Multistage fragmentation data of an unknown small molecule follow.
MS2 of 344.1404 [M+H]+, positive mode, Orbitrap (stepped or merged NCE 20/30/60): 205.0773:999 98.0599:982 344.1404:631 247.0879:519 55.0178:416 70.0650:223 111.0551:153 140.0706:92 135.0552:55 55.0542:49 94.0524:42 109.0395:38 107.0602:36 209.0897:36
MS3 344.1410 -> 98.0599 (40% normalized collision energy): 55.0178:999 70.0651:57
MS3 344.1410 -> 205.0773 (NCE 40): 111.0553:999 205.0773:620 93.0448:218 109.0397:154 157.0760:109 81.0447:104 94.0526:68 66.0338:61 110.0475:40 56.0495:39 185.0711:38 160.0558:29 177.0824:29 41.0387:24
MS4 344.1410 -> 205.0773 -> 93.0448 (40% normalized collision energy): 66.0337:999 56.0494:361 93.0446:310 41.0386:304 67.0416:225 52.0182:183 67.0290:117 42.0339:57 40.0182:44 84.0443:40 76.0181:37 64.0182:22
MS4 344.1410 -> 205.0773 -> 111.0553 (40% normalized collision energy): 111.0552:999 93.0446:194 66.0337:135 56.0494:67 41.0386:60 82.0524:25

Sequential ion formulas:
C18H19FN3O3+ -(C13H11FN2O2)-> C5H8NO+
C18H19FN3O3+ -(C7H9NO2)-> C11H10FN2O+ -(C6H5FO)-> C5H5N2+
C18H19FN3O3+ -(C7H9NO2)-> C11H10FN2O+ -(C6H3F)-> C5H7N2O+
Formula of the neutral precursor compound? C18H18FN3O3. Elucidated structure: O=C(CC1CCCC(=O)N1)Nc1ccc(Oc2ccccc2F)nc1.
